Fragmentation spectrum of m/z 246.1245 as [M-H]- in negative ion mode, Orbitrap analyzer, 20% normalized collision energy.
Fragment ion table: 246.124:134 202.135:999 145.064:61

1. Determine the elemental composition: C13H17N3O2
2. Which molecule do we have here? 1-tert-butyl-3,6-dimethyl-1H-pyrazolo[3,4-b]pyridine-4-carboxylic acid
3. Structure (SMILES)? Cc1cc(C(=O)O)c2c(C)nn(C(C)(C)C)c2n1
